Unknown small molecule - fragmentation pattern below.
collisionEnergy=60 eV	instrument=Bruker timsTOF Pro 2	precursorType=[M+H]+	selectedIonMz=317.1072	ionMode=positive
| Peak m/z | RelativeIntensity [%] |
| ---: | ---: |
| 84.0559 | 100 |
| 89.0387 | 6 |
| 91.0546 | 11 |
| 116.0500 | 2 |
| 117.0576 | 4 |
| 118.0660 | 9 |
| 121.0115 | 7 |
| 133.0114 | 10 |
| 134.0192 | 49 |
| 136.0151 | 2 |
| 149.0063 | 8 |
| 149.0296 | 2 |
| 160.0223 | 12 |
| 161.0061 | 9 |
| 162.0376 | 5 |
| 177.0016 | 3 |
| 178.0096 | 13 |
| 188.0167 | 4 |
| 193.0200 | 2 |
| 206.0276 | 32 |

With [M+H]+ as the ion type, we get M = 317.1072 - 1.0073 = 316.0999.
10 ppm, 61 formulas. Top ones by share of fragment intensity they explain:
C7H18ClFN8OS +0.8 ppm, 90%
C10H19F3N4S2 -1.3 ppm, 72%
C15H16N4O2S +1.7 ppm, 100%
C12H17FN4O3S -1.9 ppm, 99%
C10H17ClN8S +4.4 ppm, 93%
C15H16N4O2S is favoured by the fragmentation data (+1.7 ppm; RDBE 10).
Fragment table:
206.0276 C10H8NO2S+, loss of C5H9N3
161.0061 C9H5OS+, loss of C6H12N4O
160.0223 C9H6NS+, loss of C6H11N3O2
149.0063 C8H5OS+, loss of C7H12N4O
134.0192 C8H6S+, loss of C7H11N4O2
133.0114 C8H5S+, loss of C7H12N4O2
84.0559 C3H6N3+, loss of C12H11NO2S
The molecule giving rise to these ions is CCOC(=O)c1cc2cc(NCc3nncn3C)ccc2s1 (C15H16N4O2S).
